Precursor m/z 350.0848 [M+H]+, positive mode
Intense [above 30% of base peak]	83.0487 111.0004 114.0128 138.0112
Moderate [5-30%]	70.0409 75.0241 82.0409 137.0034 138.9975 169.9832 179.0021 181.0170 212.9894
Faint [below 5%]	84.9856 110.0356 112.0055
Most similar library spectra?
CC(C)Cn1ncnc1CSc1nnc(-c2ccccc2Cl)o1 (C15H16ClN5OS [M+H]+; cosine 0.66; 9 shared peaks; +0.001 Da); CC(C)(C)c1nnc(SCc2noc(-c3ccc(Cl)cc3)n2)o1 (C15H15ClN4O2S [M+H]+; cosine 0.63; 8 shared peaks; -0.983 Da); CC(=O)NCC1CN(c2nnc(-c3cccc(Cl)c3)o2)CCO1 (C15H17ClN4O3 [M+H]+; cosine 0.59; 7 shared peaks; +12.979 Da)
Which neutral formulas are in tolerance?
C12H11N7O6 (+1.3 ppm), C8H15F4N7S2 (+2.5 ppm), C15H16ClN5OS (+3.2 ppm), C14H17F2NO5S (-5.8 ppm); 101 CHNOPSFCl formulas within 10 ppm
Anyone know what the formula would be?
C15H16ClN5OS
Which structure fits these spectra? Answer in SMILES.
C(Sc1nnc(-c2cccc(Cl)c2)o1)c1ncnn1C(C)(C)C
Which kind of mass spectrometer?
Bruker timsTOF Pro 2
CE:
60 eV
